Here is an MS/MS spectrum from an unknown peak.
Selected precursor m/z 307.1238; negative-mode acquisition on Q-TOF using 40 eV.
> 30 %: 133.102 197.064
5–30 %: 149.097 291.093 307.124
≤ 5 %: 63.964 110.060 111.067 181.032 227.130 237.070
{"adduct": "[M-H]-", "formula": "C14H20N4O2S", "smiles": "CCc1n[nH]c(NS(=O)(=O)c2ccc(C(C)(C)C)cc2)n1"}
